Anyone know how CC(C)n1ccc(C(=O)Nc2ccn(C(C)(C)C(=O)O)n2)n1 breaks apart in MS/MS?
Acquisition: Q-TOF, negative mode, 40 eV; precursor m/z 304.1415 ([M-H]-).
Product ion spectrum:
MAJOR [> 30 %]: 108.021 [C4H2N3O-] 218.104 [C10H12N5O-] 152.083 [C7H10N3O-] 109.077 [C6H9N2-]
MODERATE [5–30 %]: 176.058 [C7H6N5O-] 107.062 [C6H7N2-] 93.046 [C5H5N2-] 85.029 [C4H5O2-]
MINOR [≤ 5 %]: 66.035 67.029 [C3H3N2-] 177.078 81.033
CCS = 188.1
